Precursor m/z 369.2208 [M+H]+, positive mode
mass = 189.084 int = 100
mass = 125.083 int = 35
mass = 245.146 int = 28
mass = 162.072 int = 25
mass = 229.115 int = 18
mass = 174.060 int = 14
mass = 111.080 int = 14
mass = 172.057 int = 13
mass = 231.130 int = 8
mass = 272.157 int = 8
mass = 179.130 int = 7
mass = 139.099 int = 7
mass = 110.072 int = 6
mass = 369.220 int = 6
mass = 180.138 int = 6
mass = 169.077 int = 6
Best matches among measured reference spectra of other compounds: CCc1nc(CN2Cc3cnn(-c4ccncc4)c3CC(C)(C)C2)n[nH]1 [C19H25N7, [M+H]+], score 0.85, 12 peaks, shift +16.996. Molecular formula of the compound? C20H25FN6. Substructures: tertiary amine; benzene ring; pyrazole; aryl fluoride. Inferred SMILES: CCc1nc(CN2Cc3cnn(-c4ccc(F)cc4)c3CC(C)(C)C2)n[nH]1. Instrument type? Bruker timsTOF Pro 2. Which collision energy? 40 eV. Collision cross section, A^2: 192.0.
